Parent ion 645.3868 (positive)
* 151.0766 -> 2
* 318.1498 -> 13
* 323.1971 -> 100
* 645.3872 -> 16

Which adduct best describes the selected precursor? [2M+H]+
Monoisotopic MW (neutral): 322.1893
Chemical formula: C17H26N2O4
Major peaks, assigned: 323.1971 C17H27N2O4+
Propose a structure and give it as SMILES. COC(=O)C1CC(C2CCCCC2)CN1C(=O)C1CCC(=O)N1
MS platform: Bruker timsTOF Pro 2
CE: 20 eV
Collision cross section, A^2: 249.3
